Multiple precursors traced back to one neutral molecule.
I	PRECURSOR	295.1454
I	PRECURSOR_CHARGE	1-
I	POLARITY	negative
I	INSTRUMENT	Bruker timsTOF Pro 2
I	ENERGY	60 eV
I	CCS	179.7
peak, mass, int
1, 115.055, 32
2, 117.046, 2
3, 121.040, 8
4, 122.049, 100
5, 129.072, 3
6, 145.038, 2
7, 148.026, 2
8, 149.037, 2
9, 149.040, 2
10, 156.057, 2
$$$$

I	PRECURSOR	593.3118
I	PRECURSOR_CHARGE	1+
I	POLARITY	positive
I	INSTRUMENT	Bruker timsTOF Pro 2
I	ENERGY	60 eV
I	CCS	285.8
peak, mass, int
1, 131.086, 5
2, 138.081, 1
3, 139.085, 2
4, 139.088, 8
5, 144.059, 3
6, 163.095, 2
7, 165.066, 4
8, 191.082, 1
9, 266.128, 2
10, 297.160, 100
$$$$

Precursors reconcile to 296.1527 from 295.1454 as [M-H]-; 296.1523 from 593.3118 as [2M+H]+.
1. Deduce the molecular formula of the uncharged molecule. C18H20N2O2
2. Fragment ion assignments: from the [M-H]- precursor, 129.072 C10H9-, 122.049 C6H6N2O-, 121.040 C6H5N2O-, 115.055 C9H7-
3. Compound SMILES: Cc1cc(=O)n(C)cc1NC(=O)C1CC1c1ccccc1C
